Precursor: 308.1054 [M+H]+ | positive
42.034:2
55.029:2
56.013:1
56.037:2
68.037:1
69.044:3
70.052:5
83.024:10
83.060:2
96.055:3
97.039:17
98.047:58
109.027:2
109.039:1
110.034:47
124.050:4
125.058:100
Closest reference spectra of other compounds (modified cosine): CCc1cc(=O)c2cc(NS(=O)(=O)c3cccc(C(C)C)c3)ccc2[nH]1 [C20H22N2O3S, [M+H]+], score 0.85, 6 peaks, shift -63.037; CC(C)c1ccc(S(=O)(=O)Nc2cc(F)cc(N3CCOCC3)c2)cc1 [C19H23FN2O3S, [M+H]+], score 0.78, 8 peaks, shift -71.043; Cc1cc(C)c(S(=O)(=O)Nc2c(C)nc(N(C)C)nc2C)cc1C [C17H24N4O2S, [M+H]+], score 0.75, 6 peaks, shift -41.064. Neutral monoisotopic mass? 307.0991. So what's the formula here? C14H17N3O3S. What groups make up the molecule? methoxy, sulfonamide, benzene ring, pyrimidine. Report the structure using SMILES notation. COc1ncc(NS(=O)(=O)c2c(C)cc(C)cc2C)cn1. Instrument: Orbitrap ID-X. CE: NCE 60%.
